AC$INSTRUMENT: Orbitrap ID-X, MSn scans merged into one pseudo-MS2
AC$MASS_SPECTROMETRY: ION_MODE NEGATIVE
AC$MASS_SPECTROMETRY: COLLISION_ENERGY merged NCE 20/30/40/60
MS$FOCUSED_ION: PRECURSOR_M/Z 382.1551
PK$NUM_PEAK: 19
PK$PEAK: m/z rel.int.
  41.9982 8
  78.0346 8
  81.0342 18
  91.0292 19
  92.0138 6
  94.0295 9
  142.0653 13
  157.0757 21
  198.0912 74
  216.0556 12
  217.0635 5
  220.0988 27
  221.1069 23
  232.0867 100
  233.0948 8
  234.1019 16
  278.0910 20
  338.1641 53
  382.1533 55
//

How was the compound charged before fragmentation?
[M-H]-
Empirical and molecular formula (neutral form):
C24H21N3O2
SMILES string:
Cc1cc(NC(=O)c2cccn(Cc3ccccc3C)c2=O)c2ccccc2n1
